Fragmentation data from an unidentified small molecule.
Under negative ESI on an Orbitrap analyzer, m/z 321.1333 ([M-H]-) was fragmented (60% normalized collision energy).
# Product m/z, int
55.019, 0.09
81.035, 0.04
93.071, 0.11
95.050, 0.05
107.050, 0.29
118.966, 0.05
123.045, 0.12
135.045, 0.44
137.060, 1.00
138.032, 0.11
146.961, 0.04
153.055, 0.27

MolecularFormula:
C17H22O6
Identified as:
4,6-dihydroxy-3-(3-hydroxy-2,5-dimethylphenoxy)-5-methoxy-2,5-dimethylcyclohex-2-en-1-one
Annotated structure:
C1(C)(OC)C(O)C(=O)C(C)=C(Oc2cc(C)cc(O)c2C)C1O
